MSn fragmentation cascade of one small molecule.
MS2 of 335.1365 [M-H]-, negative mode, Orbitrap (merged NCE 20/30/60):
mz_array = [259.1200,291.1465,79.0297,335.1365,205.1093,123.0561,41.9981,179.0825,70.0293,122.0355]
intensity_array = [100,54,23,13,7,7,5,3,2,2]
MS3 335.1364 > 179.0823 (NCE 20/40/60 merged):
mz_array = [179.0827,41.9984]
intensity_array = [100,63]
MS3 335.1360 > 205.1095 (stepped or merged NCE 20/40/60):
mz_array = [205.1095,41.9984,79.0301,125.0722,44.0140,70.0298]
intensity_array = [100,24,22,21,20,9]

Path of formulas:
C15H19N4O5- -(C6H8N2O3)-> C9H11N2O2-
C15H19N4O5- -(C5H6O4)-> C10H13N4O-
formula: C15H20N4O5
smiles: O=C(CCOC)N1CCC(NC(=O)c2cnc(C(=O)O)cn2)CC1
